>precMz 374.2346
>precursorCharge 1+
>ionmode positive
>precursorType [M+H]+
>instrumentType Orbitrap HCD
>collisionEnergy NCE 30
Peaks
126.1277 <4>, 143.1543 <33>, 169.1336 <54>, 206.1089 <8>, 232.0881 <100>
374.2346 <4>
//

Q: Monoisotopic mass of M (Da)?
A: 373.2278
Q: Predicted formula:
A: C20H28FN5O
Q: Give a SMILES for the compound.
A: CCCN1CCC(CNC(=O)NCc2ccc(-n3ccnc3C)c(F)c2)C1
